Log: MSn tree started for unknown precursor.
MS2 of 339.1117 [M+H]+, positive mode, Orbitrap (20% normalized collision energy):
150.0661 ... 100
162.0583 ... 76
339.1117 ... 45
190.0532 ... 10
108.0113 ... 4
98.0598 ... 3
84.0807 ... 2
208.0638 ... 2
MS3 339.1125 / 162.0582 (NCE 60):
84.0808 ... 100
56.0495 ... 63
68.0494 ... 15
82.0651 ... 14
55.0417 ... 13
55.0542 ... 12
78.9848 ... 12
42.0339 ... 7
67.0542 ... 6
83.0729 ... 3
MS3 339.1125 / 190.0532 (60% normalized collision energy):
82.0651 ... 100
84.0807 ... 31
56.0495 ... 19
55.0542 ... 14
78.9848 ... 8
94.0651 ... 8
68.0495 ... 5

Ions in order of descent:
C14H19N4O4S+, minus C8H7N3O2 gives C6H12NO2S+
Formula:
C14H18N4O4S
Inferred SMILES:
Cc1ccc(-c2noc(C3CCN(S(C)(=O)=O)CC3)n2)c(=O)[nH]1
